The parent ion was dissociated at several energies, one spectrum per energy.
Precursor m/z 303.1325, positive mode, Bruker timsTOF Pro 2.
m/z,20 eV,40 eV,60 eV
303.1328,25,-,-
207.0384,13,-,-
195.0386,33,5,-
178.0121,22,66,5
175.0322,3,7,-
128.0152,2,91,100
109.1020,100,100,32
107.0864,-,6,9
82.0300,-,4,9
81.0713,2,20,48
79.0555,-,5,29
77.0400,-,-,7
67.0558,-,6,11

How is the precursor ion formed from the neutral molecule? [M+H]+. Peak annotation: 207.0384 C7H6F3N2O2+, 195.0386 C6H6F3N2O2+, 178.0121 C6H3F3NO2+, 109.1020 C8H13+, 81.0713 C6H9+, 67.0558 C5H7+. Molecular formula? C14H17F3N2O2. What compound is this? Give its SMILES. Cc1noc(C(F)(F)F)c1C(=O)NCC1(C2CC2)CCC1.
